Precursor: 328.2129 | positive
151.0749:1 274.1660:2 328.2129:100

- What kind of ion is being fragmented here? [M+H]+
- Which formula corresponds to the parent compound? C18H25N5O
- Precursor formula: C18H26N5O+
- Compound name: N-(CYCLOPROPYLMETHYL)-4-(DIETHYLAMINO)-5,7-DIMETHYLPYRIDO[2,3-D]PYRIMIDINE-2-CARBOXAMIDE
- What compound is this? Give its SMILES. CCN(CC)c1nc(C(=O)NCC2CC2)nc2nc(C)cc(C)c12
- MS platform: Orbitrap ID-X
- Which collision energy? NCE 20
